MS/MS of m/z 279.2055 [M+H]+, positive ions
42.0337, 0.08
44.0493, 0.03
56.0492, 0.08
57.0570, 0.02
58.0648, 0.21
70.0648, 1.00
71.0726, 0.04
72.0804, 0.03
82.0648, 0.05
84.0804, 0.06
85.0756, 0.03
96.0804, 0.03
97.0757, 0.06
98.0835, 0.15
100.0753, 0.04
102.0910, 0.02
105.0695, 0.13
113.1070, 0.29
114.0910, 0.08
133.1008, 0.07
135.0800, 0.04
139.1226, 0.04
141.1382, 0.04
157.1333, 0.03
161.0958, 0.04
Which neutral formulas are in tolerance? C9H23FN8O (+1.2 ppm), C11H27ClN6 (-1.3 ppm), C16H26N2O2 (-4.3 ppm), C14H25F3N2 (+4.5 ppm)
Which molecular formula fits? C16H26N2O2
Annotate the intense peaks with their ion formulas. 113.1070 C6H13N2+; 105.0695 C8H9+; 98.0835 C5H10N2+; 70.0648 C4H8N+; 58.0648 C3H8N+
Putative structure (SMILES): Cc1cccc(OCC(O)CN2CCN(C)CC2)c1C
Instrument: Orbitrap ID-X
Collision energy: NCE 60%
